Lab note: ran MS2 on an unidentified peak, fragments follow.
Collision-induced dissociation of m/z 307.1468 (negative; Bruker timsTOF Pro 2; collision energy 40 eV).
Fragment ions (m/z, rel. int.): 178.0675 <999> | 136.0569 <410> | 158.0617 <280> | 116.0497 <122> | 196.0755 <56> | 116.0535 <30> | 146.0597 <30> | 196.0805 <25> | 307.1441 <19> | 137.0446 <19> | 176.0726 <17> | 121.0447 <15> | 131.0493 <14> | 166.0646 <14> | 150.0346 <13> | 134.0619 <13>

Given [M+CH3COO]-, one obtains M = 307.1468 - 59.0139 = 248.1329 Da.
Accurate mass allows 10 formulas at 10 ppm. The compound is C14H17FN2O (+1.8 ppm, 7 rings plus double bonds).
Observed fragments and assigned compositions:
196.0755 C13H10NO-, loss of C3H10FNO2
178.0675 C10H9FNO-, loss of C6H11NO2
136.0569 C8H7FN-, loss of C8H13NO3
116.0497 C8H6N-, loss of C8H14FNO3
Explained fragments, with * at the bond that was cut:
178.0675 *C(=O)N1CCc2cc(F)ccc2C1
Here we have 6-fluoro-2-(pyrrolidine-2-carbonyl)-1,2,3,4-tetrahydroisoquinoline, C14H17FN2O, whose SMILES is O=C(C1CCCN1)N1CCc2cc(F)ccc2C1.
